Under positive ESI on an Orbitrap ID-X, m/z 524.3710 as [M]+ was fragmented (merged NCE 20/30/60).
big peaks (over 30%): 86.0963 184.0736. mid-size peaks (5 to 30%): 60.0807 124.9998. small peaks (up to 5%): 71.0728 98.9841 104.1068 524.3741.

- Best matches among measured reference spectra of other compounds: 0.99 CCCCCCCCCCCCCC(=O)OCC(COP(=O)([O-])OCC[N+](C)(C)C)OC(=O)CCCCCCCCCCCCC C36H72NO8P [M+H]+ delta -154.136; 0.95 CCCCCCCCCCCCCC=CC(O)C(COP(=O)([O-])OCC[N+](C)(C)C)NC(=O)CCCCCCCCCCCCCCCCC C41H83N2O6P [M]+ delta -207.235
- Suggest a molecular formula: C26H55NO7P+
- What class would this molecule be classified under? Glycerophosphocholines
- Notes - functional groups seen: ester, quaternary ammonium, phosphate, long alkyl chain
- Enter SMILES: CCCCCCCCCCCCCCCCOCC(COP(=O)(O)OCC[N+](C)(C)C)OC(C)=O
- Identified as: Platelet activating factor
